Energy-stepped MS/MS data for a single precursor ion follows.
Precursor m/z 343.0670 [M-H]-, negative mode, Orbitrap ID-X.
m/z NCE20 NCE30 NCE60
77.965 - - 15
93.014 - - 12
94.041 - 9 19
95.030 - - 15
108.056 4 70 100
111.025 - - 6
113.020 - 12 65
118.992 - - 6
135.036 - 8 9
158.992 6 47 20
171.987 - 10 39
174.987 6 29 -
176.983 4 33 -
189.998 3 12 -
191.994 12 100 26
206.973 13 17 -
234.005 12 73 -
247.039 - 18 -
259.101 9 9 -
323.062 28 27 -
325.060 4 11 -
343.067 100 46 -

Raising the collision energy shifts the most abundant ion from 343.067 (C13H13F2N4O3S-) to 108.056 (C5H6N3-).
Question: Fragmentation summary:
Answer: 323.062 C13H12FN4O3S-, 234.005 C8H6F2NO3S-, 191.994 C6H4F2NO2S-, 176.983 C6H3F2O2S-, 158.992 C6H4FO2S-, 113.020 C6H3F2-, 108.056 C5H6N3-, 95.030 C6H4F-
Question: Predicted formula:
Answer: C13H14F2N4O3S
Question: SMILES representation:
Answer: O=S(=O)(NCC1CCC(c2ncn[nH]2)O1)c1ccc(F)cc1F
